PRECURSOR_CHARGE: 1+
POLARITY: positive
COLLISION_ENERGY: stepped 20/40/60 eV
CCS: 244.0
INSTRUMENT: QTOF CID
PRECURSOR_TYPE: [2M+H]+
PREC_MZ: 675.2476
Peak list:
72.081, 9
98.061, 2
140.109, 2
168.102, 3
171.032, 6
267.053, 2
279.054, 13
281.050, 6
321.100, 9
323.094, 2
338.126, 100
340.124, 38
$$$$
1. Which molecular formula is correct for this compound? C16H20ClN3O3
2. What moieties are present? amide; lactam; benzene ring; aryl chloride
3. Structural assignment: CC(C)N1CC(C(=O)Nc2ccc(C(N)=O)c(Cl)c2)CCC1=O
4. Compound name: N-(4-carbamoyl-3-chlorophenyl)-6-oxo-1-(propan-2-yl)piperidine-3-carboxamide
